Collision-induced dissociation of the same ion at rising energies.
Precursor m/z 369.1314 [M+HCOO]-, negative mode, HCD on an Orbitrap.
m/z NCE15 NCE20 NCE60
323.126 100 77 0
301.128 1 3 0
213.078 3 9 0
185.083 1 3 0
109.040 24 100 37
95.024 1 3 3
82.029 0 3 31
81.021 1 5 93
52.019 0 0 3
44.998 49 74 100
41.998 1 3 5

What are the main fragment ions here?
323.126 C16H15N6O2-, 109.040 C5H5N2O-
Elemental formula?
C16H16N6O2
Structure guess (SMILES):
n1(C)nccc1-c1cncc(CNC(=O)Cn2ncccc2=O)c1
